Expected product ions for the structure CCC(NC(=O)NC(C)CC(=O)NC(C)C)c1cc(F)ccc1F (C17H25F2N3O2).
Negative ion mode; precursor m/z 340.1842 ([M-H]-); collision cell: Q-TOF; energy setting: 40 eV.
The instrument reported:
abundant (> 30 %) at m/z 143.119 [C7H15N2O-], 100.077 [C5H10NO-].
less abundant (5–30 %) at m/z 126.092 [C7H12NO-].
low abundance (≤ 5 %) at m/z 113.025, 113.019.
Collision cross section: 181.8
